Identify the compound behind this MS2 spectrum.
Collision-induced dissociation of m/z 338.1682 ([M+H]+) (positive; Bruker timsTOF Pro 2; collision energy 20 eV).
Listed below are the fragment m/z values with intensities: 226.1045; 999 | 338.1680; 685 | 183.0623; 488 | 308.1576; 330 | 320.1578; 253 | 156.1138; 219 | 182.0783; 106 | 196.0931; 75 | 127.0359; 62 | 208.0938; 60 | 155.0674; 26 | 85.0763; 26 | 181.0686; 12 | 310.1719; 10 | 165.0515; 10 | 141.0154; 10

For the [M+H]+ case the neutral comes to 338.1682 - 1.0073 = 337.1609 Da.
formula_candidates=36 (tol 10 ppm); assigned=C17H21F2N3O2; error=+2.2 ppm; rdbe=8
The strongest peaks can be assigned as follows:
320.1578 C17H20F2N3O+, loss of water (H2O)
308.1576 C16H20F2N3O+, loss of formaldehyde (CH2O)
226.1045 C12H14F2NO+, loss of C5H8N2O
208.0938 C12H12F2N+, loss of C5H10N2O2
196.0931 C11H12F2N+, loss of C6H10N2O2
183.0623 C10H9F2O+, loss of C7H13N3O
182.0783 C10H10F2N+, loss of C7H12N2O2
156.1138 C7H14N3O+, loss of C10H8F2O
127.0359 C7H5F2+, loss of C10H17N3O2
Substructure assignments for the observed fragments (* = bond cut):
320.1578 *CCC(NC(C)C(=O)N(C)CCC#N)C(*)c1ccc(F)c(F)c1
308.1576 *CC(NC(C)C(=O)N(C)CCC#N)C(*)c1ccc(F)c(F)c1
226.1045 *C(C)NC1CCOC1c1ccc(F)c(F)c1
183.0623 *C1CCOC1c1ccc(F)c(F)c1
Formula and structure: C17H21F2N3O2; c1(C2OCCC2NC(C)C(=O)N(C)CCC#N)ccc(F)c(F)c1
